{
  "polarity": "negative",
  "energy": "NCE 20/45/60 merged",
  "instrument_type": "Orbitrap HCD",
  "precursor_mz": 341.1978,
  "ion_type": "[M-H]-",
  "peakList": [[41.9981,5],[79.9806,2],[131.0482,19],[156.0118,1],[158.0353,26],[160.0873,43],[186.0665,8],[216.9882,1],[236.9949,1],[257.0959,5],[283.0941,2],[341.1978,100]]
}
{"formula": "C19H26N4O2", "fragments": "186.0665 C10H8N3O-, 160.0873 C9H10N3-, 158.0353 C8H4N3O-, 131.0482 C7H5N3-, 41.9981 CNO-", "diagnostic_ions": "41.9981 = cyanate", "smiles": "CCn1ncc2ccc(NC(=O)N3CCCC3C3CCOCC3)cc21"}
